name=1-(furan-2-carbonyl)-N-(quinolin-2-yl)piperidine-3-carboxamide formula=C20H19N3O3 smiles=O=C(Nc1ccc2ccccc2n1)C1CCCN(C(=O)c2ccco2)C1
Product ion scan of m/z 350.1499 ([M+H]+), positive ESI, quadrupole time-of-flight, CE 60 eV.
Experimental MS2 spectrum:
67.055 2
94.066 3
95.013 100
128.050 21
145.076 16
157.077 3
